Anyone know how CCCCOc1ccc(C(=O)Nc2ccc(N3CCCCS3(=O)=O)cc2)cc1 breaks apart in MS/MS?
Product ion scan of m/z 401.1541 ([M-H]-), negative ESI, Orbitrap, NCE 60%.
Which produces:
63.9619 / 100;
64.9697 / 13;
132.0688 / 3;
160.1001 / 3;
251.0817 / 4;
277.0969 / 6;
279.1129 / 8
